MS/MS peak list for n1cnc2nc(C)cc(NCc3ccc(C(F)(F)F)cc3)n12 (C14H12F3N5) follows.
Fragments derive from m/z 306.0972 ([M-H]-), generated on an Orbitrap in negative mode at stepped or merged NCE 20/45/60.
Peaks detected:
weak (below 5%): 145.0265 132.0311 107.0359 106.0406 92.0249
medium (5-30%): 147.0545 133.0515 120.0436 66.0092
strong (above 30% of base peak): 306.0972
